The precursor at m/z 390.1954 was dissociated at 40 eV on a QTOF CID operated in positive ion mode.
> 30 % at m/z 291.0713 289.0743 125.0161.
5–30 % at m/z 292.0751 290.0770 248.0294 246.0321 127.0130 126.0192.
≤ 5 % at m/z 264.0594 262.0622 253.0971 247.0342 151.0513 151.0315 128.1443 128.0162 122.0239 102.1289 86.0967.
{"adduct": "[M+H]+", "formula": "C21H28ClN3O2", "smiles": "CC(C)N(CCNC(=O)c1ccc(=O)n(Cc2ccccc2Cl)c1)C(C)C"}
